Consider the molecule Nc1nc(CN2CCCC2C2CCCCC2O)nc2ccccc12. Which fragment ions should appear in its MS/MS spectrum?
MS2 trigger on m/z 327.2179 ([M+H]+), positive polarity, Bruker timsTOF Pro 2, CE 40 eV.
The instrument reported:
84.081:51[C5H10N+] 146.072:42[C8H8N3+] 159.079:43 160.087:25[C9H10N3+] 187.099:68[C10H11N4+] 227.130:100[C13H15N4+] 309.207:61[C19H25N4+] 327.218:35[C19H27N4O+]
